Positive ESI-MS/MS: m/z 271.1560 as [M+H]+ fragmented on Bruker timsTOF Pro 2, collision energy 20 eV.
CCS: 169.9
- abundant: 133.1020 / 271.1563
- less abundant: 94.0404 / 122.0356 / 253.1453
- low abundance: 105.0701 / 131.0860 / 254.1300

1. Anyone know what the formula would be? C15H18N4O
2. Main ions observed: 253.1453 C15H17N4+; 133.1020 C10H13+; 122.0356 C5H4N3O+; 94.0404 C4H4N3+
3. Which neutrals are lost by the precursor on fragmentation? H2O (water) to 253.1453
4. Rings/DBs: 9
5. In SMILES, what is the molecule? Cc1cc(C)cc(CCNC(=O)c2nccnc2N)c1
